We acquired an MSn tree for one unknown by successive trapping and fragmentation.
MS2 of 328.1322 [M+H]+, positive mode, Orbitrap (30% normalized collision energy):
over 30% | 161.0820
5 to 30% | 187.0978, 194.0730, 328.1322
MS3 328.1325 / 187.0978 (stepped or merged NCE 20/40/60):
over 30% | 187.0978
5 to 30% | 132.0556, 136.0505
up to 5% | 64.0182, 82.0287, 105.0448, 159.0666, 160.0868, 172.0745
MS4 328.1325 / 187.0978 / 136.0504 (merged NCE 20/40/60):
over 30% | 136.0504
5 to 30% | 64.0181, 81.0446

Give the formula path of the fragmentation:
C17H19ClN5+, minus C7H8ClN gives C10H11N4+
Suggest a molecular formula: C17H18ClN5. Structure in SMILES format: Cc1ccc(Cl)cc1N1CCN(c2nccn3nccc23)CC1. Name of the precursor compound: 1-(5-chloro-2-methylphenyl)-4-{pyrazolo[1,5-a]pyrazin-4-yl}piperazine.
